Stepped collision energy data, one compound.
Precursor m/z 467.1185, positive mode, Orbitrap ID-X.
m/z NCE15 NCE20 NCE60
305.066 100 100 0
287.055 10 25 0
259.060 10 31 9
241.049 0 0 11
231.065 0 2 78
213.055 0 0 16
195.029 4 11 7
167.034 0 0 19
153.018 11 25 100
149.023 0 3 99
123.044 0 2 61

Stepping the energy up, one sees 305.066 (C15H13O7+) lose its lead to 153.018 (C7H5O4+).
What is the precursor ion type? [M+H]+. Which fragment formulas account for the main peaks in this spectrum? 305.066 C15H13O7+; 287.055 C15H11O6+; 259.060 C14H11O5+; 241.049 C14H9O4+; 231.065 C13H11O4+; 213.055 C13H9O3+; 195.029 C9H7O5+; 167.034 C8H7O4+. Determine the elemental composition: C21H22O12. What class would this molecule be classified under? Flavonoids. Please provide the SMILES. OC1C(CO)OC(Oc2cc(O)c3c(c2)OC(c2ccc(O)c(O)c2)C(O)C3=O)C(O)C1O. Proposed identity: Taxifolin 7-glucoside. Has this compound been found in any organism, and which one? Rhododendron prunifolium, Rhododendron bakeri.
